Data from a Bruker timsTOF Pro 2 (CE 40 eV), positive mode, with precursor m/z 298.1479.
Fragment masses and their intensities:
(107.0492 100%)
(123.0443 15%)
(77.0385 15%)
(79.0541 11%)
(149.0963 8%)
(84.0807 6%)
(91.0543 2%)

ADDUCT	[M+H]+
NEUTRAL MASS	297.1399
PRECURSOR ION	C15H24NO3S+
DIAGNOSTIC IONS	84.0807 = tetrahydropyridinium (piperidine type); 77.0385 = phenyl
FORMULA	C15H23NO3S
SMILES	CCCOc1cc(C)ccc1S(=O)(=O)N1CCCCC1
